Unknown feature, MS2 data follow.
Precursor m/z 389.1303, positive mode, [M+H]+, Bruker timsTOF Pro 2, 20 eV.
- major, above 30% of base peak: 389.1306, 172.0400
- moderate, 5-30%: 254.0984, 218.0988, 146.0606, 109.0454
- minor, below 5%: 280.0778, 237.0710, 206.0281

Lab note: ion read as [M+H]+, so M = 389.1303 - 1.0073 = 388.1230 Da.
148 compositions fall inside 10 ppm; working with C23H17FN2O3 (+1.8 ppm; RDBE 16).
Fragments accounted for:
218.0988 C13H13FNO+, loss of C10H5NO2
146.0606 C9H8NO+, loss of C14H10FNO2
109.0454 C7H6F+, loss of C16H12N2O3; fluorobenzyl
Likely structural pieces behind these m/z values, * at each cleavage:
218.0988 *Nc1cccc(OCc2cccc(F)c2)c1
146.0606 *c1c[nH]c(=O)c2ccccc12
109.0454 *Cc1cccc(F)c1
The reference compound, O=C(Nc1cccc(OCc2cccc(F)c2)c1)c1c[nH]c(=O)c2ccccc12, has the formula C23H17FN2O3.
